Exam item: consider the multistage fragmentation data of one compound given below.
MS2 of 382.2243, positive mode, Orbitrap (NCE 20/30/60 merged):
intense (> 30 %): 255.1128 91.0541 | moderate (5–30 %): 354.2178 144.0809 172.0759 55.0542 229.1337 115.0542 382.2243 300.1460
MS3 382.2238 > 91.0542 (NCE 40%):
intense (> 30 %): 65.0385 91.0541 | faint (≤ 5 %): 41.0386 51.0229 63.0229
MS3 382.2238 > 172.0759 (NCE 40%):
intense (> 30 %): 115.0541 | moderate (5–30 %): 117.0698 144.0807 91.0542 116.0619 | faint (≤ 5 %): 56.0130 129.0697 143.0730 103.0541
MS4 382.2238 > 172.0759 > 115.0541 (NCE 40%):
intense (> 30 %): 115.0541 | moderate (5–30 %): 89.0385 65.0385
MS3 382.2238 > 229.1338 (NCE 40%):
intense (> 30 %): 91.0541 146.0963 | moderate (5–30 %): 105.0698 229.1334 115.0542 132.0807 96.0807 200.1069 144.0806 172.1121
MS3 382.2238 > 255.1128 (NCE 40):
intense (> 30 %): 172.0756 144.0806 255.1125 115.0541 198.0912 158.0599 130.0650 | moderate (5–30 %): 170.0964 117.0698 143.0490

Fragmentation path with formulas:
C21H28N5O2+ -(C14H21N5O2)-> C7H7+
C21H28N5O2+ -(C10H18N4O)-> C11H10NO+ -(C2H3NO)-> C9H7+
Question: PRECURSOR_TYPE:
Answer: [M+H]+
Question: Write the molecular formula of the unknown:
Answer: C21H27N5O2
Question: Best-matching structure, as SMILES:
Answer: O=C(NC1CCCCC1)c1cn(CC2CC(=O)N(Cc3ccccc3)C2)nn1
